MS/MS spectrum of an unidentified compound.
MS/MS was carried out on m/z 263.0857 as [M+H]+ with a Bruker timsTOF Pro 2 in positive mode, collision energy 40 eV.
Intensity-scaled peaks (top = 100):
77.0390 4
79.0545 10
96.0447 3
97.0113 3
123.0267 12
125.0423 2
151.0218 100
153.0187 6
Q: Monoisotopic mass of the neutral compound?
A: 262.0776
Q: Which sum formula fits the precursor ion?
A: C13H15N2O2S+
Q: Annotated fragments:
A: 123.0267 C7H7S+; 97.0113 C5H5S+
Q: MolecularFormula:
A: C13H14N2O2S
Q: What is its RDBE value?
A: 8
Q: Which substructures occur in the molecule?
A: thiophene
Q: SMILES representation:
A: c1c(-c2nc(C3CCOC3)no2)sc2c1CCC2
Q: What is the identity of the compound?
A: 5-{4H,5H,6H-cyclopenta[b]thiophen-2-yl}-3-(oxolan-3-yl)-1,2,4-oxadiazole
